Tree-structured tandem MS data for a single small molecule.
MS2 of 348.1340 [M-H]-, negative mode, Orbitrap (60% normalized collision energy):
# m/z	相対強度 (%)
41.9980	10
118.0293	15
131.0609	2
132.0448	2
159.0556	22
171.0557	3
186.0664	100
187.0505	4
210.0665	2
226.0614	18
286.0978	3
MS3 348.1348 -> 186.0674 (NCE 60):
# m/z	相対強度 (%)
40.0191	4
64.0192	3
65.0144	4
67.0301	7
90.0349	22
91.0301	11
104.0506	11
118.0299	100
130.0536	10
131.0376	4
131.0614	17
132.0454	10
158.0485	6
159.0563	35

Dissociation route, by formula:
C20H18N3O3- -(C10H10O2)-> C10H8N3O-
Q: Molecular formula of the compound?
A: C20H19N3O3
Q: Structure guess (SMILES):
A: COc1ccccc1CCC(=O)Nc1cnc(-c2cccc(O)c2)nc1
